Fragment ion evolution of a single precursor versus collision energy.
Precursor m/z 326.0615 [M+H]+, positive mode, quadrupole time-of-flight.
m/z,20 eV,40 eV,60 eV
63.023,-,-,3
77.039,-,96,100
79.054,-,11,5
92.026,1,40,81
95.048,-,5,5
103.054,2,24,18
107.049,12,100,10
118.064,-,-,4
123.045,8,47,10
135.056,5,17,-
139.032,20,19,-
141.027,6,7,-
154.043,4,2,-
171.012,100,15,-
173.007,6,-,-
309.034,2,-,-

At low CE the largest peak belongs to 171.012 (C7H7O3S+); by high CE, 77.039 (C6H5+) is largest.
- Fragmentation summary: 171.012 C7H7O3S+; 139.032 C8H8Cl+; 107.049 C7H7O+; 103.054 C8H7+; 79.054 C6H7+; 77.039 C6H5+
- Determine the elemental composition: C15H16ClNO3S
- Proposed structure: COc1ccc(S(=O)(=O)NCCc2cccc(Cl)c2)cc1
